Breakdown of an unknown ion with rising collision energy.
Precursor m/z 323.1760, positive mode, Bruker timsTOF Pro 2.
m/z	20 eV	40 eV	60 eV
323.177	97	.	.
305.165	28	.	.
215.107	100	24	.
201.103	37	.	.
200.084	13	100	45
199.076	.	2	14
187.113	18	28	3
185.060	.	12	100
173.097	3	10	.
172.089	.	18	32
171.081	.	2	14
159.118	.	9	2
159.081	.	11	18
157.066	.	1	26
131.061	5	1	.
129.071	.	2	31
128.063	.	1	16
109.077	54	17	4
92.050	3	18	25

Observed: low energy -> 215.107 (C14H15O2+) base peak; high energy -> 185.060 (C12H9O2+) base peak.
What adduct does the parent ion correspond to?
[M+H]+
Annotated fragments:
305.165 C20H21N2O+; 215.107 C14H15O2+; 201.103 C12H13N2O+; 200.084 C13H12O2+; 199.076 C13H11O2+; 187.113 C13H15O+; 185.060 C12H9O2+; 172.089 C12H12O+
Provide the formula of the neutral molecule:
C20H22N2O2
Inferred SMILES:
Cc1cc2c(cc1C)C1(CCO2)CC1C(=O)NCc1ccccn1
